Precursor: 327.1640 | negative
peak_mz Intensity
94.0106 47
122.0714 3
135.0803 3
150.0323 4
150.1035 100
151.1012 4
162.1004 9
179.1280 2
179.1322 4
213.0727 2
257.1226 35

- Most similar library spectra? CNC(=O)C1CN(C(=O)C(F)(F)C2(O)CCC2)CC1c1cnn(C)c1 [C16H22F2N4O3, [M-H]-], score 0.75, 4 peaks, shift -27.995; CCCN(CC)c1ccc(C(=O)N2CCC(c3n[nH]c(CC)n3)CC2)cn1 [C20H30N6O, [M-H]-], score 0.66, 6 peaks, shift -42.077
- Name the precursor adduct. [M-H]-
- What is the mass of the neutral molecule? 328.1711
- What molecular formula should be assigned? C15H22F2N4O2
- Top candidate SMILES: CCc1nc(C2CCN(C(=O)C(F)(F)C3(O)CCC3)CC2)n[nH]1
- Which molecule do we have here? 1-[4-(5-ethyl-1H-1,2,4-triazol-3-yl)piperidin-1-yl]-2,2-difluoro-2-(1-hydroxycyclobutyl)ethan-1-one
- MS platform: Bruker timsTOF Pro 2
- Energy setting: 40 eV
- Collision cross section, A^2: 195.8
